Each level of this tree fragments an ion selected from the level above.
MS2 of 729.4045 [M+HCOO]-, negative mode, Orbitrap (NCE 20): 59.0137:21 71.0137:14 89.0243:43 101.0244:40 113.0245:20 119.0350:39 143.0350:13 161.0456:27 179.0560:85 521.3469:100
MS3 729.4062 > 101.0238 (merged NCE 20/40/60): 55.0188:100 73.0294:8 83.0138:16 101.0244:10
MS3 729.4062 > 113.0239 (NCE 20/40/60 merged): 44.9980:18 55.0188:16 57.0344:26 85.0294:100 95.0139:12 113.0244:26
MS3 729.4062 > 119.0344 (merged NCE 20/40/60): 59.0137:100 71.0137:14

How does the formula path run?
C37H61O14- -(C33H56O11)-> C4H5O3-
C37H61O14- -(C32H56O11)-> C5H5O3-
C37H61O14- -(C33H54O10)-> C4H7O4-
1. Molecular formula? C36H60O12
2. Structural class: Prenol lipids / Terpene glycosides
3. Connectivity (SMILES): CC(CC(O)C(O)C(C)(C)O)C1CCC2(C)C3CCC4C(C)(C(=O)OC5OC(CO)C(O)C(O)C5O)C(O)CC(O)C45CC35CCC12C
